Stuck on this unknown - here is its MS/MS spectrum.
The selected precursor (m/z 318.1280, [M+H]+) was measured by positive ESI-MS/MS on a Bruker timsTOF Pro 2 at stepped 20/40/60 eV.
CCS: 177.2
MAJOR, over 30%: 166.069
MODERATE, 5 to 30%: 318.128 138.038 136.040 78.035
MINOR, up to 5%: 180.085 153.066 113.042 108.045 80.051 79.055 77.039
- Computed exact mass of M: 317.1198
- Identify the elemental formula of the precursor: C16H20N3O2S+
- Product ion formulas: 166.069 C9H12NS+, 138.038 C7H8NS+, 136.040 C7H6NO2+, 78.035 C5H4N+
- Give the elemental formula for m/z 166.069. C9H12NS+
- Seeing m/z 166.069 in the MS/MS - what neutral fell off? C7H8N2O2
- What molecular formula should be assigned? C16H19N3O2S
- Ring/double-bond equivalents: 9
- Please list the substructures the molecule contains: amide, methoxy, pyridine, thiazole
- SMILES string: O=C(NCCc1nc2c(s1)CCCC2)c1cccnc1OC
- Compound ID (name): 2-methoxy-N-[2-(4,5,6,7-tetrahydro-1,3-benzothiazol-2-yl)ethyl]pyridine-3-carboxamide
